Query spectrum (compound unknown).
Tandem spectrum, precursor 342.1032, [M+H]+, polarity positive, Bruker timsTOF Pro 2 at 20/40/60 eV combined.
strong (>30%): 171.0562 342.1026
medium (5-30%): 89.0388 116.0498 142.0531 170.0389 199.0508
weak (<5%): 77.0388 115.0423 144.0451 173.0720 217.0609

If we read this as [M+H]+, the neutral should be 342.1032 - 1.0073 = 341.0959 Da.
78 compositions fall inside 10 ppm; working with C16H15N5O2S (+3.7 ppm; RDBE 12).
Fragment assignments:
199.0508 C11H7N2O2+, loss of C5H9N3S
173.0720 C10H9N2O+, loss of C6H7N3OS
171.0562 C10H7N2O+, loss of C6H9N3OS
170.0389 C6H8N3OS+, loss of C10H8N2O
142.0531 C9H6N2+, loss of C7H10N3O2S
Substructure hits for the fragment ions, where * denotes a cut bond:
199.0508 *C(=O)c1nn(-c2ccccc2)ccc1=O
173.0720 *c1nn(-c2ccccc2)ccc1=O
171.0562 *c1nn(-c2ccccc2)ccc1=O
170.0389 *C(=O)Nc1nnc(CCC)s1
Pretty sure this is 4-oxo-1-phenyl-N-(5-propyl-1,3,4-thiadiazol-2-yl)-1,4-dihydropyridazine-3-carboxamide, C16H15N5O2S, SMILES CCCc1nnc(NC(=O)c2nn(-c3ccccc3)ccc2=O)s1.
